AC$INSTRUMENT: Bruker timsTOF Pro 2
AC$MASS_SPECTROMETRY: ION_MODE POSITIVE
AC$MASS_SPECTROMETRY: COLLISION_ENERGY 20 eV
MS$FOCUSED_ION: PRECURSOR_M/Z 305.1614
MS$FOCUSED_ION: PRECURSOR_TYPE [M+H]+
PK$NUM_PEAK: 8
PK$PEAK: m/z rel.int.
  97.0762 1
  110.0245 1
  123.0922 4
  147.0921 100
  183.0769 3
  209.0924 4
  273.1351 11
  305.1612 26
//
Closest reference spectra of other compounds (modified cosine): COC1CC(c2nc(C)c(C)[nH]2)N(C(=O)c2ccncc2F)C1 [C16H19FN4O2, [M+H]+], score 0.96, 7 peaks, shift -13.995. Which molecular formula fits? C15H20N4O3. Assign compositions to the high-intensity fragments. 273.1351 C14H17N4O2+, 209.0924 C10H13N2O3+, 147.0921 C9H11N2+, 123.0922 C7H11N2+. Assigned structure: COC1CC(c2nc(C)c(C)[nH]2)N(C(=O)c2ocnc2C)C1.
